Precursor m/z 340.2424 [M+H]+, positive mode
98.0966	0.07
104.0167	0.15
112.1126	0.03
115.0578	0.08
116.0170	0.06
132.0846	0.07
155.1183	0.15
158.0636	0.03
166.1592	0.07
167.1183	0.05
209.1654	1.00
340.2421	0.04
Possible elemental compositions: C15H34FN3O2S (-1.3 ppm), C18H33N3OS (+2.0 ppm), C14H33N3O6 (-5.3 ppm), C18H30FN3O2 (+8.6 ppm); 16 CHNOPSFCl formulas within 10 ppm
Top-ranked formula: C18H33N3OS
Exercise: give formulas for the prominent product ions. 209.1654 C12H21N2O+; 166.1592 C11H20N+; 155.1183 C8H15N2O+; 115.0578 C6H11S+; 104.0167 C3H6NOS+
functional_groups: tertiary amine; urea; thioether; piperidine
Annotation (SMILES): S1CCC(C)N(C(=O)NC(C)C2CCCN(C3CCC3)C2)CC1
Instrument: Bruker timsTOF Pro 2
CE: 40 eV
Collision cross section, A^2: 179.2
